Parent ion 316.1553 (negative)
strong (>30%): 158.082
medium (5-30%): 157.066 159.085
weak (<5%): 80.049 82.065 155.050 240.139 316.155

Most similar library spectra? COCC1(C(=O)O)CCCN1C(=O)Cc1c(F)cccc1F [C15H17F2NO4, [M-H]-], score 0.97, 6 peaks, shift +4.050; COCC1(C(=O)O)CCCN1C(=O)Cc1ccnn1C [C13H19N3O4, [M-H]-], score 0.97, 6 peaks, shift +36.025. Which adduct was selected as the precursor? [M-H]-. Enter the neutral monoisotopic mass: 317.1627. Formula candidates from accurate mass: C16H25F2NOS (+0.3 ppm), C18H23NO4 (-0.4 ppm), C12H24N5O3P (+2.8 ppm), C15H24FNO5 (-4.0 ppm); 27 CHNOPSFCl formulas within 10 ppm. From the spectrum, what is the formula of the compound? C18H23NO4. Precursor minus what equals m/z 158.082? C11H10O. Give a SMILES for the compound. N1(C(=O)Cc2ccc3c(c2)CCC3)CCCC1(COC)C(=O)O. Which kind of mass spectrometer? Bruker timsTOF Pro 2. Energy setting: 20/40/60 eV combined. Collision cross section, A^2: 181.7.
